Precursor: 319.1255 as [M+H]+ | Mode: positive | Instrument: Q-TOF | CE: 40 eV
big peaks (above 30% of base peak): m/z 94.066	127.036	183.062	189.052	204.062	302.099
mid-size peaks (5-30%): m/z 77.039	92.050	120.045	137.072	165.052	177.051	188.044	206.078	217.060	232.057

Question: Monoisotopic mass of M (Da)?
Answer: 318.1180
Question: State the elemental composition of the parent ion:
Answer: C17H17F2N2O2+
Question: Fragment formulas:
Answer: 302.099 C17H14F2NO2+; 183.062 C10H9F2O+; 165.052 C10H7F2+; 127.036 C7H5F2+; 77.039 C6H5+
Question: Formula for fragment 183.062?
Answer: C10H9F2O+
Question: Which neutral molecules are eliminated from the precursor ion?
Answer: H3N (ammonia) to 302.099
Question: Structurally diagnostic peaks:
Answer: 77.039 = phenyl
Question: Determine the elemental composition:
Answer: C17H16F2N2O2
Question: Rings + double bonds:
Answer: 10
Question: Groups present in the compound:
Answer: amide, benzene ring, aryl fluoride
Question: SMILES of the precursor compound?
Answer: NC(=O)c1cccc(NC(=O)CCCc2ccc(F)c(F)c2)c1
